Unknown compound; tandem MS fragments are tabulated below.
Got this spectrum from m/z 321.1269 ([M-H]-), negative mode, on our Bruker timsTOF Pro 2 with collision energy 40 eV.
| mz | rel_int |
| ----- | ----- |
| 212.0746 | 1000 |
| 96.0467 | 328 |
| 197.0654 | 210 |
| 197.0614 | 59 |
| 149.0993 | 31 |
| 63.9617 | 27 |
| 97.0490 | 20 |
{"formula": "C16H22N2O3S", "smiles": "Cc1nc(C)c(CNS(=O)(=O)c2ccc(C(C)(C)C)cc2)o1", "name": "4-tert-butyl-N-[(2,4-dimethyl-1,3-oxazol-5-yl)methyl]benzene-1-sulfonamide"}
